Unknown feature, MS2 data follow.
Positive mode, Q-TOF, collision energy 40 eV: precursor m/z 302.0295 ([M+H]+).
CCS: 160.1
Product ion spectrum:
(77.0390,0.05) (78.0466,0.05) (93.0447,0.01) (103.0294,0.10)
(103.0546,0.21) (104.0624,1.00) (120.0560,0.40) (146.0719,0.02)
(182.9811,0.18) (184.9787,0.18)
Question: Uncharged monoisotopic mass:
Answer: 301.0215
Question: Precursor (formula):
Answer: C14H13BrN3+
Question: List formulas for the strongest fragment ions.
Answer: 182.9811 C8H8Br+, 120.0560 C6H6N3+, 104.0624 C8H8+, 103.0546 C8H7+, 103.0294 C6H3N2+, 78.0466 C6H6+, 77.0390 C6H5+
Question: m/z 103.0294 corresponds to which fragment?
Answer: C6H3N2+
Question: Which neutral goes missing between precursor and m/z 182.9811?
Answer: C6H5N3
Question: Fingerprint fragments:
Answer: 77.0390 = phenyl
Question: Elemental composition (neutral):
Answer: C14H12BrN3
Question: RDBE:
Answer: 10
Question: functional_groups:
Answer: aniline nitrogen, nitrile, benzene ring, pyridine, aryl bromide
Question: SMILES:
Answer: CC(Nc1ccc(C#N)cn1)c1ccccc1Br
